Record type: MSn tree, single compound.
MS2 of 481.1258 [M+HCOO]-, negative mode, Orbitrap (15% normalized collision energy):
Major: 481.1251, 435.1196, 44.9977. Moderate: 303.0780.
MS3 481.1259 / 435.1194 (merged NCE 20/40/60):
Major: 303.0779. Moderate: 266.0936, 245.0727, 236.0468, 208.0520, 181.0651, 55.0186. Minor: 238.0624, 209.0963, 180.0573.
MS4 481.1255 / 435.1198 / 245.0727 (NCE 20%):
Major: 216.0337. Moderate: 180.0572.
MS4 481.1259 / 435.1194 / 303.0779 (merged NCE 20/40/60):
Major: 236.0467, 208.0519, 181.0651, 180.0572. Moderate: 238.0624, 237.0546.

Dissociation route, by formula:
C23H26ClO9-, minus CH2O2 gives C22H24ClO7-, minus C7H10O6 gives C15H14ClO-
C23H26ClO9-, minus CH2O2 gives C22H24ClO7-, minus C5H8O4 gives C17H16ClO3-
Determine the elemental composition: C22H25ClO7
Assigned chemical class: Diphenylmethanes
What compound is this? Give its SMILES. CCOc1ccc(Cc2cc(C34OCC(CO)(O3)C(O)C(O)C4O)ccc2Cl)cc1
Substance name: Ertugliflozin
